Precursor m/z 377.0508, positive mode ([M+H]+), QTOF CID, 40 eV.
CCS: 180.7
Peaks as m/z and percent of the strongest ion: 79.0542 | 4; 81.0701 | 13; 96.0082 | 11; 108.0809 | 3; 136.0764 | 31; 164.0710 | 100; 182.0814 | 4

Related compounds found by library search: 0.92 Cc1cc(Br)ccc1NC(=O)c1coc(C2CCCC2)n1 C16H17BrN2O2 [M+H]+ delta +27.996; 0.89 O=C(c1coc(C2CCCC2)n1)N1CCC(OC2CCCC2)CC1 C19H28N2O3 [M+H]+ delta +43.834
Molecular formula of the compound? C17H17BrN2O3
Major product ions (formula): 164.0710 C9H10NO2+; 136.0764 C8H10NO+; 96.0082 C4H2NO2+
Give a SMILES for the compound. O=C(c1coc(C2CCCC2)n1)N1CCOc2ccc(Br)cc21
